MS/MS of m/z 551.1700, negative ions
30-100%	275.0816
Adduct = [2M-H]-
Neutral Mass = 276.0892
Formula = C9H16N4O4S
Fragments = 275.0816 C9H15N4O4S-
Instrument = Bruker timsTOF Pro 2
Collision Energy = 20 eV
Ccs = 215.5
